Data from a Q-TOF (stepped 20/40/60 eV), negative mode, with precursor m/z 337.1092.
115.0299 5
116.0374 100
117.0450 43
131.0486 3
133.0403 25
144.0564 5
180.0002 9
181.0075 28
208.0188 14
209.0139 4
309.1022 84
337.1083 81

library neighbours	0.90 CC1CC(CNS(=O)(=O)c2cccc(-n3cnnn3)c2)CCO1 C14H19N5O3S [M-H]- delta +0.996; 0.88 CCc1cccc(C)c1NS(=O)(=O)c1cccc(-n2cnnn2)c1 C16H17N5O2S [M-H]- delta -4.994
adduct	[M-H]-
formula	C13H18N6O3S
fragments	209.0139 C7H5N4O2S-
name	N,N-diethyl-2-[3-(1H-1,2,3,4-tetrazol-1-yl)benzenesulfonamido]acetamide
smiles	CCN(CC)C(=O)CNS(=O)(=O)c1cccc(-n2cnnn2)c1
